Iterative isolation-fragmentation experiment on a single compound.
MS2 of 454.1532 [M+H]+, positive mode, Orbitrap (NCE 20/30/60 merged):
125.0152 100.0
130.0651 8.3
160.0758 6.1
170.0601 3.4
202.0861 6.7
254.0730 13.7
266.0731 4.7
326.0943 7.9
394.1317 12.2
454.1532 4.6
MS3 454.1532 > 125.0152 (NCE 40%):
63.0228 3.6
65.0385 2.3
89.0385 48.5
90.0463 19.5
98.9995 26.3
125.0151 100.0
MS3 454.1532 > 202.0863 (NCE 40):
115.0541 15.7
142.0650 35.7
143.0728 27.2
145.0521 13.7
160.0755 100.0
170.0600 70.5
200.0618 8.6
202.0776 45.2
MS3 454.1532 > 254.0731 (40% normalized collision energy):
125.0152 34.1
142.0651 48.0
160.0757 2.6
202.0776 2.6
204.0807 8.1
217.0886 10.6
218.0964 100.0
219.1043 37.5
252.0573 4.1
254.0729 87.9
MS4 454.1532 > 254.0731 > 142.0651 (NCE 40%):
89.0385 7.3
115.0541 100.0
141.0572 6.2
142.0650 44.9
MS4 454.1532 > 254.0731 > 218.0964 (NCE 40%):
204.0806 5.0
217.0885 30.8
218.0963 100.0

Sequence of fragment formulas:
C24H25ClN3O4+ -(C17H19N3O4)-> C7H6Cl+
C24H25ClN3O4+ -(C12H13ClN2O2)-> C12H12NO2+
Formula	C24H24ClN3O4
Smiles	COC(=O)C(Cc1c[nH]c2ccccc12)NC(=O)C1CC(=O)N(Cc2ccc(Cl)cc2)C1
